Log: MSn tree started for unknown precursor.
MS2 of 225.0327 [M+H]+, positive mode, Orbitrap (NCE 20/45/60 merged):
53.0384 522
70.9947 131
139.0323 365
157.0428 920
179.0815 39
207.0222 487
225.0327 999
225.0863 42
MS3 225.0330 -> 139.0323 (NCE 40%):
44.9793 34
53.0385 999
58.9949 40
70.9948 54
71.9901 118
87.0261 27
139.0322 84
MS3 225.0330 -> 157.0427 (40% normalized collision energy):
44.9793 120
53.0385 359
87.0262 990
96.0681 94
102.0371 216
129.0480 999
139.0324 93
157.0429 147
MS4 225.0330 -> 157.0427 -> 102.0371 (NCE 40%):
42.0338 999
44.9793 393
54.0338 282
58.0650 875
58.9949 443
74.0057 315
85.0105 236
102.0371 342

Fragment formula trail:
C9H9N2O3S+ -(C3H2O3)-> C6H7N2S+
Chemical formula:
C9H8N2O3S
Report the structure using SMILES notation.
Cc1sc2ncc(C(=O)O)c(=O)n2c1C
